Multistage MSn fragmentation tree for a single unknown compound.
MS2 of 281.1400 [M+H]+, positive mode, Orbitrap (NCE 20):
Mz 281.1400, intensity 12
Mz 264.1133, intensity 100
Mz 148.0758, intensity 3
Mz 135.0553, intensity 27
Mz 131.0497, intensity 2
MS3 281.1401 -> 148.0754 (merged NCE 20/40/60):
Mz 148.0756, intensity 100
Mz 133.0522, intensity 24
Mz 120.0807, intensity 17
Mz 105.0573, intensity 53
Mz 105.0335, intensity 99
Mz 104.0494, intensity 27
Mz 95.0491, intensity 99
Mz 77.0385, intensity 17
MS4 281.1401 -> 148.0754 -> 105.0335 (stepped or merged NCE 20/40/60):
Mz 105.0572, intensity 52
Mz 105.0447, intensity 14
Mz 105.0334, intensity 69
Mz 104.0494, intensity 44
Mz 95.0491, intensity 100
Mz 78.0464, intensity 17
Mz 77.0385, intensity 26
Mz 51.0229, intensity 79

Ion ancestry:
C16H17N4O+ -(C7H7N3)-> C9H10NO+ -(C2H5N)-> C7H5O+
Formula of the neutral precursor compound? C16H16N4O. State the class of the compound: Pyrrolopyridines. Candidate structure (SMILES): CC(N)c1ccc(C(=O)Nc2ccnc3[nH]ccc23)cc1.
